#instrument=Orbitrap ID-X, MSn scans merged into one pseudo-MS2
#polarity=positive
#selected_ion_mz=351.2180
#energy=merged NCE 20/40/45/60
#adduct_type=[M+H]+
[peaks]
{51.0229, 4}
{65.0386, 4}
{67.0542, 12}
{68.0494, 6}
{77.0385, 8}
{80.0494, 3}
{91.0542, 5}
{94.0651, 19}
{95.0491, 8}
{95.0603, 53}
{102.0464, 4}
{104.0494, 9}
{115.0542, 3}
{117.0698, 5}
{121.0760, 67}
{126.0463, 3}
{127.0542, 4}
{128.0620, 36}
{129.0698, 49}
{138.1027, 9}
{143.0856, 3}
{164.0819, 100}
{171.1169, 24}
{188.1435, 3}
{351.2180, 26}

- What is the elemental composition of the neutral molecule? C21H26N4O
- What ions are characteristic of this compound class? 77.0385 = phenyl
- Molecular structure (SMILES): c12[nH]cnc1CCC(NC(=O)NC1C3CCC1Cc1ccccc1C3)C2
